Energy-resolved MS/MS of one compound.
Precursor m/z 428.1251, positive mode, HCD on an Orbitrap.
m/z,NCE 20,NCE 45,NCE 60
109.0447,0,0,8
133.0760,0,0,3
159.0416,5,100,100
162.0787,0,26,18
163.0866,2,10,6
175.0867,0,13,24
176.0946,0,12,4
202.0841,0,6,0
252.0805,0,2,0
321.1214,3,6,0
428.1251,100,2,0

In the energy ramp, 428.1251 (C19H21F3N3O3S+) starts as the base peak and 159.0416 (C8H6F3+) ends as it.
What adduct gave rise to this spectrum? [M+H]+
What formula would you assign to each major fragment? 176.0946 C10H12N2O+; 175.0867 C10H11N2O+; 162.0787 C9H10N2O+; 159.0416 C8H6F3+
Empirical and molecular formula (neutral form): C19H20F3N3O3S
Tentative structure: Cc1nn(CCNS(=O)(=O)Cc2ccc(C(F)(F)F)cc2)c(C)c1-c1ccco1
